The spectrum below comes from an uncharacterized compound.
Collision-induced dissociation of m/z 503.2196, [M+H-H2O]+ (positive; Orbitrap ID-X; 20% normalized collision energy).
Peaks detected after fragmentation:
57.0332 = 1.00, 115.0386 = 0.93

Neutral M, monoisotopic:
520.2228
Ion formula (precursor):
C28H36ClO6+
Assign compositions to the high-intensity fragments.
115.0386 C5H7O3+; 57.0332 C3H5O+
Give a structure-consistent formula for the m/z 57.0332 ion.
C3H5O+
Which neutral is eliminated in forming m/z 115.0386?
C23H29ClO3
So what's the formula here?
C28H37ClO7
Count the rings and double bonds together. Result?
10
Is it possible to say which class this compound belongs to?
Lipids and lipid-like molecules > Steroids and steroid derivatives > Pregnane steroids
Anyone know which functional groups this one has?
ester; ketone; alcohol; steroid-type tetracycle
Predicted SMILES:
CCC(=O)OCC(=O)C1(OC(=O)CC)C(C)CC2C3CCC4=CC(=O)C=CC4(C)C3(Cl)C(O)CC21C
Library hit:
Beclomethasone dipropionate
